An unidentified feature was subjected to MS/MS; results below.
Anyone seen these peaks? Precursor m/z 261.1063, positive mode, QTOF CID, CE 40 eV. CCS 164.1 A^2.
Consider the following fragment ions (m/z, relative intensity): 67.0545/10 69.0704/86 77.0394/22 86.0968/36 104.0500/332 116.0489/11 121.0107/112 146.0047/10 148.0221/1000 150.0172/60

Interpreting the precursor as [M+H]+ gives M = 261.1063 - 1.0073, i.e. 260.0990 Da.
Formula: C14H16N2OS, +2.7 ppm, RDBE 8 (one of 24 candidates at 10 ppm).
Top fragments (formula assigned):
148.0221 C8H6NS+, loss of C6H11NO
121.0107 C7H5S+, loss of C7H12N2O
104.0500 C7H6N+, loss of C7H11NOS
86.0968 C5H12N+, loss of C9H5NOS
69.0704 C5H9+, loss of C9H8N2OS
Likely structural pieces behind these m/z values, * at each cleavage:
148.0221 *CSc1cccc(C#N)c1
121.0107 *CSc1cccc(*)c1
104.0500 *c1cccc(C#N)c1
86.0968 *NCC1CCC1
Identified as N#Cc1cccc(SCC(=O)NCC2CCC2)c1 (molecular formula C14H16N2OS).
